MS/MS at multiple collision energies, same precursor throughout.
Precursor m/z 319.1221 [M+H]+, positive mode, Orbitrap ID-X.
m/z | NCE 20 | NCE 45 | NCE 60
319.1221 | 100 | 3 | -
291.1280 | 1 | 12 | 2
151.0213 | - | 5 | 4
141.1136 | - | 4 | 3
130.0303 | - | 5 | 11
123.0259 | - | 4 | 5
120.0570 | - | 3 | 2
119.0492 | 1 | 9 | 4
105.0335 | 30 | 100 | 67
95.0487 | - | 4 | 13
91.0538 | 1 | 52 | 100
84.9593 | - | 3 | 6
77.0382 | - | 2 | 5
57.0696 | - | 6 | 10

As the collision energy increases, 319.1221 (C15H19N4O2S+) gives way to 91.0538 (C7H7+) as the dominant ion.
Q: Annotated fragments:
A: 291.1280 C14H19N4OS+, 130.0303 C3H6N4S+, 105.0335 C7H5O+, 91.0538 C7H7+
Q: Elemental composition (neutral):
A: C15H18N4O2S
Q: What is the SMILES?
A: CC(C)(C)c1nnc(SCC(=O)c2ccccc2)n(N)c1=O
